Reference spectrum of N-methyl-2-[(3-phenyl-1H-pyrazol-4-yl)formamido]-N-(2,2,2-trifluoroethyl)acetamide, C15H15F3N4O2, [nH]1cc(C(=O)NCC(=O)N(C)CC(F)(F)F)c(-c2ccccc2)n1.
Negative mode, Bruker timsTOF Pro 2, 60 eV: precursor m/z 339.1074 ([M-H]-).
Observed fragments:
198.0661 21 C11H8N3O-
171.0549 50 C10H7N2O-
168.0567 99 C10H6N3-
143.0619 999 C9H7N2-
142.0531 113 C9H6N2-
115.0550 349
114.0476 546
Collision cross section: 176.2
